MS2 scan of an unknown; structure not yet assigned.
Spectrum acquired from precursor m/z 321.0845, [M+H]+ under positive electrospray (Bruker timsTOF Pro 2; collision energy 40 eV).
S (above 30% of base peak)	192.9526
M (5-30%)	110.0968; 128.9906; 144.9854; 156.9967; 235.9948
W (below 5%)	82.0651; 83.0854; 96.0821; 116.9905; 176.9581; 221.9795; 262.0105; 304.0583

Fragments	262.0105 C10H10ClFNO2S+; 235.9948 C8H8ClFNO2S+; 192.9526 C6H3ClFO2S+; 128.9906 C6H3ClF+; 110.0968 C7H12N+
Formula	C13H18ClFN2O2S
Rdbe	5
Smiles	CC(N)C1CCCN(S(=O)(=O)c2ccc(Cl)cc2F)C1
